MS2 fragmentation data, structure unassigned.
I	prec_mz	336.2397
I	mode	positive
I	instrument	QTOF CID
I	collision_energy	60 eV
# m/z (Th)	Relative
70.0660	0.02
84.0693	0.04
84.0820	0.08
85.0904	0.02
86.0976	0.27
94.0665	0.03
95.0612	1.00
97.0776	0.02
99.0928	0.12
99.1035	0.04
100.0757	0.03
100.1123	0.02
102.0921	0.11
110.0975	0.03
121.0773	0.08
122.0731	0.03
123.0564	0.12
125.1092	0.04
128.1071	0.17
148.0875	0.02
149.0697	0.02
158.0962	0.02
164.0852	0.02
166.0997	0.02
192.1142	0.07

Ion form [M+H]+; neutral M computed as 336.2397 - 1.0073 = 335.2324.
Within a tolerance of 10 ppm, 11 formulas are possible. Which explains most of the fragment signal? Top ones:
C17H29N5O2 +0.9 ppm, 98%
C12H30ClN9 +3.4 ppm, 46%
C15H28F3N5 +8.2 ppm, 86%
C12H27F2N9 -9.9 ppm, 87%
The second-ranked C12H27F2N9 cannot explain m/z 123.0564, whereas C17H29N5O2 assigns it as C6H7N2O+.
C17H29N5O2 accounts for the largest share of fragment intensity and is selected (+0.9 ppm, RDBE 6).
Interpreting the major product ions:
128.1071 C7H14NO+, loss of C10H16N4O
123.0564 C6H7N2O+, loss of C11H23N3O
99.0928 C5H11N2+, loss of C12H19N3O2
95.0612 C5H7N2+, loss of C12H23N3O2
86.0976 C5H12N+, loss of C12H18N4O2
Substructure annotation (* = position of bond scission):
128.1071 *CC1CN(CC)CCO1
123.0564 *C(=O)Cc1cc(C)[nH]n1
99.0928 *CN1CCN(*)CC1
95.0612 *Cc1cc(C)[nH]n1
Thus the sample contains 1-{4-[(4-ethylmorpholin-2-yl)methyl]piperazin-1-yl}-2-(5-methyl-1H-pyrazol-3-yl)ethan-1-one (C17H29N5O2), drawn as CCN1CCOC(CN2CCN(C(=O)Cc3cc(C)[nH]n3)CC2)C1.
